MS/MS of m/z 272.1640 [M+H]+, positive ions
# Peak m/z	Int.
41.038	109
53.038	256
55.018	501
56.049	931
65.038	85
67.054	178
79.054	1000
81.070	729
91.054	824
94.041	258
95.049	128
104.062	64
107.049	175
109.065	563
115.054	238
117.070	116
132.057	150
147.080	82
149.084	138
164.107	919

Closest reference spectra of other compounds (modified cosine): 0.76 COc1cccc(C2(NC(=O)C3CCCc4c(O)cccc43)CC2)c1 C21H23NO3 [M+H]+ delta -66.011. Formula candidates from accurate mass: C7H19F2N7O2 (-0.4 ppm), C12H22ClN5 (+1.3 ppm), C17H21NO2 (-1.9 ppm), C10H18FN7O (+3.8 ppm); 8 CHNOPSFCl formulas within 5 ppm. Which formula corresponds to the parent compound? C17H21NO2. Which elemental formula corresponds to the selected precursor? C17H22NO2+. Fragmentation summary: 164.107 C10H14NO+; 109.065 C7H9O+; 94.041 C6H6O+; 91.054 C7H7+; 81.070 C6H9+; 79.054 C6H7+; 56.049 C3H6N+; 55.018 C3H3O+. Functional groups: amide; methoxy; benzene ring. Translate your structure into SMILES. COc1ccc(C2(NC(=O)C3CC3C3CC3)CC2)cc1. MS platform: Orbitrap ID-X. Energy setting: 60% (normalized).
